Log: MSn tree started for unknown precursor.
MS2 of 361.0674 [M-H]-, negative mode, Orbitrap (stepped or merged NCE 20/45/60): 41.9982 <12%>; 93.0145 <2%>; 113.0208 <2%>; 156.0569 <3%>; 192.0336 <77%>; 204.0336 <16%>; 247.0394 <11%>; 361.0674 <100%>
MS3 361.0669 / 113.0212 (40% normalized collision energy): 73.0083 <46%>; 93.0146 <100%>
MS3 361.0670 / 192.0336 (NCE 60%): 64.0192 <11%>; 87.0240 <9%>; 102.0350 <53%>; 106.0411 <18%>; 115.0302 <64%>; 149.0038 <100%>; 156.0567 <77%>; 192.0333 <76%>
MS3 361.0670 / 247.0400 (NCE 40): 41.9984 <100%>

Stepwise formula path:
C17H12ClF2N4O-, minus C11H9ClN4O gives C6H3F2-
C17H12ClF2N4O-, minus C8H5F2NO gives C9H7ClN3-
C17H12ClF2N4O-, minus C6H4F2 gives C11H8ClN4O-
1. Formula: C17H13ClF2N4O
2. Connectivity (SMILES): O=C(NCCc1nc(-c2ccc(Cl)cc2)n[nH]1)c1cc(F)cc(F)c1
